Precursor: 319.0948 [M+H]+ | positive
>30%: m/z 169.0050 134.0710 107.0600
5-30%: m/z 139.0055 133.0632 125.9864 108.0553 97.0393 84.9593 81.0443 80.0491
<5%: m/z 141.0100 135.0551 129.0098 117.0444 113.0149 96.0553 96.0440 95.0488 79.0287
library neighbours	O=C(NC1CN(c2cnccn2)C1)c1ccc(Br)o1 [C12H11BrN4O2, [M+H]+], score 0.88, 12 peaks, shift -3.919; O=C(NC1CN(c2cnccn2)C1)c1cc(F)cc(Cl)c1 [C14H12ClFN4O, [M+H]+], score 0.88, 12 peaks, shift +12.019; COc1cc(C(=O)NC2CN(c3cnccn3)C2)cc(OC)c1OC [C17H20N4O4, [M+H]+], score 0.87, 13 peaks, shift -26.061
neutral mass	318.0884
formula	C15H15ClN4O2
precursor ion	C15H16ClN4O2+
fragments	169.0050 C8H6ClO2+, 134.0710 C7H8N3+, 133.0632 C7H7N3+, 129.0098 C6H6ClO+, 108.0553 C5H6N3+, 107.0600 C6H7N2+, 97.0393 C4H5N2O+, 81.0443 C4H5N2+
rdbe	10
smiles	COc1ccc(Cl)cc1C(=O)NC1CN(c2cnccn2)C1
instrument	Orbitrap ID-X
collision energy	NCE 60
